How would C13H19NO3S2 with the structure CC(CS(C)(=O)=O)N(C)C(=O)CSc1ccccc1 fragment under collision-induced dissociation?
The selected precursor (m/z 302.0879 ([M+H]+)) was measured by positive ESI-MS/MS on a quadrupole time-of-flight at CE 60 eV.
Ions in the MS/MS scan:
strong (>30%): 95.016 [C2H7O2S+] 123.027 [C7H7S+]
medium (5-30%): 77.039 [C6H5+] 79.055 [C6H7+] 91.055
weak (<5%): 72.081 [C4H10N+] 97.011 98.062 [C5H8NO+]
CCS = 161.9
